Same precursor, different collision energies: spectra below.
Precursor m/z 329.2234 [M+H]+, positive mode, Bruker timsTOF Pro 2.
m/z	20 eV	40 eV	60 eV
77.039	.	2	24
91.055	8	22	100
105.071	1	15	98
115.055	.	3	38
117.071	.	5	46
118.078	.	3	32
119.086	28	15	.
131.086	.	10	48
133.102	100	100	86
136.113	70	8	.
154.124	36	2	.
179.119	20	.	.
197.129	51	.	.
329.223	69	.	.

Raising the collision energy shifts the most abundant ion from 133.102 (C10H13+) to 91.055 (C7H7+).
FORMULA	C20H28N2O2
SMILES	Cc1cccc(C(C)NC(=O)NCC23CC2COC32CCC2)c1C
